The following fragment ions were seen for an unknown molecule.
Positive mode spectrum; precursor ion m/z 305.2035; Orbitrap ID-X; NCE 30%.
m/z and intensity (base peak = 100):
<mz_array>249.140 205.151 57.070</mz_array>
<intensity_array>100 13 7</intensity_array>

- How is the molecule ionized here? [M+H]+
- If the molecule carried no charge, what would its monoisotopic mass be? 304.1962
- Write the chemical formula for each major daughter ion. 249.140 C11H19F2N2O2+; 205.151 C10H19F2N2+; 57.070 C4H9+
- What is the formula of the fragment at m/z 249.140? C11H19F2N2O2+
- Molecular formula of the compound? C15H26F2N2O2
- What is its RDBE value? 3
- What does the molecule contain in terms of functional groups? tertiary amine, carbamate, piperidine
- Deduced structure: CC(C)(C)OC(=O)N1CCC(N2CCCCC2)C(F)(F)C1
